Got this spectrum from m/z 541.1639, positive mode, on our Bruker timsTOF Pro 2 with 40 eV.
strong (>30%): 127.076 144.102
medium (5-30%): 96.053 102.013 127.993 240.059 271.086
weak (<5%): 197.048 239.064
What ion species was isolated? [2M+H]+. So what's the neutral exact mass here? 270.0787. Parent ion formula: C20H29N8O6S2+. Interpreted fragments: 271.086 C10H15N4O3S+, 144.102 C7H14NO2+, 102.013 C2H4N3S+. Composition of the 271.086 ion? C10H15N4O3S+. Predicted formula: C10H14N4O3S. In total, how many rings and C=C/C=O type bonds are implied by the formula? 6. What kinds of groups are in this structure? ester, methoxy, urea. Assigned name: methyl 2-(1-{[(1,3,4-thiadiazol-2-yl)carbamoyl]amino}cyclobutyl)acetate. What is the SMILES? COC(=O)CC1(NC(=O)Nc2nncs2)CCC1.
